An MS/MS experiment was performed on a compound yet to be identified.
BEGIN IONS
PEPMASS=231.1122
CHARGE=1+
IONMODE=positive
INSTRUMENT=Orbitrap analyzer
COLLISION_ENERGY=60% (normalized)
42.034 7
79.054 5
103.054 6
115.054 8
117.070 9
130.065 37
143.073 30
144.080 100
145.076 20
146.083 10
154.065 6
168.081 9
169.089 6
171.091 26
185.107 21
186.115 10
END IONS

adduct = [M+H]+
formula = C13H14N2O2
smiles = Cc1cc(C)n(-c2ccc(CC(=O)O)cc2)n1
